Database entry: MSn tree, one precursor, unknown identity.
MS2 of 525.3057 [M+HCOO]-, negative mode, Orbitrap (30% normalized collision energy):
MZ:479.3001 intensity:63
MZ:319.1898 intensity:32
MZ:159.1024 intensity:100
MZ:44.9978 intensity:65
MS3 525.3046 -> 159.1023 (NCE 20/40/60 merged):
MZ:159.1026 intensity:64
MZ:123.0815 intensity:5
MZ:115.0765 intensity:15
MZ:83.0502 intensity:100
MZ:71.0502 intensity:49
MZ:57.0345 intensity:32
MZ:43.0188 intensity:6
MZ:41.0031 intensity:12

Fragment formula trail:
C28H45O9- -(C20H30O6)-> C8H15O3-
FORMULA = C27H44O7
NAME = 20-HYDROXYECDYSONE
SMILES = CC(C)(O)CCC(O)C(C)(O)C1CCC2(O)C3=CC(=O)C4CC(O)C(O)CC4(C)C3CCC12C
